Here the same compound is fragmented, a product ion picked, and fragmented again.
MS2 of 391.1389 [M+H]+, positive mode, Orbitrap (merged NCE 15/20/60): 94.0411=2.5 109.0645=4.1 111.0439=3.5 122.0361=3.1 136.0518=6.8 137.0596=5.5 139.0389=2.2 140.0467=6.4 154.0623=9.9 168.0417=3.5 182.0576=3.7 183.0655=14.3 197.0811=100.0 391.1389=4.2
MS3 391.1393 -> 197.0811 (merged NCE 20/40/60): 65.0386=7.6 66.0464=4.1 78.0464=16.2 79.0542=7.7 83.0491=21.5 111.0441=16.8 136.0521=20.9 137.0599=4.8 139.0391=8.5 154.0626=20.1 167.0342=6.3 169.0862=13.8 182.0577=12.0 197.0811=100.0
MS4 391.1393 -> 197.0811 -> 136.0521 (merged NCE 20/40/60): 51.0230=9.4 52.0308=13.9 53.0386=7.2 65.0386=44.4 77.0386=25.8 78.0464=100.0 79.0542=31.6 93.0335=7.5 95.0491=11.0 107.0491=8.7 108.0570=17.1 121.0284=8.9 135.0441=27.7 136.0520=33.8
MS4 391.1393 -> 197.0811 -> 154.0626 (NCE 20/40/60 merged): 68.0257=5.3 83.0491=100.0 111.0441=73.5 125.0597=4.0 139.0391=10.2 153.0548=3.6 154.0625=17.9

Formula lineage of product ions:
C20H23O8+ -(C10H10O4)-> C10H13O4+ -(C2H5O2)-> C8H8O2+
C20H23O8+ -(C10H10O4)-> C10H13O4+ -(C2H3O)-> C8H10O3+
Formula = C20H22O8
Class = Isoflavonoids / Furanoisoflavonoids
Smiles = O(C)c1c(OC)cc2c(c1OC)OCC1c3cc(O)c(OC)c(OC)c3OC21
Name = challenge-224
